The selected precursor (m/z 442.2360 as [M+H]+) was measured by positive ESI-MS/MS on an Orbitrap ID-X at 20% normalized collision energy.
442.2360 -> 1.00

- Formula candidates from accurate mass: C19H32ClF4N5 (+1.1 ppm), C22H36NO6P (+1.6 ppm), C24H32ClN5O (-1.8 ppm), C13H31N9O8 (-1.9 ppm), C17H31F4N7S (-2.4 ppm); 51 CHNOPSFCl formulas within 5 ppm
- What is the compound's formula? C24H32ClN5O
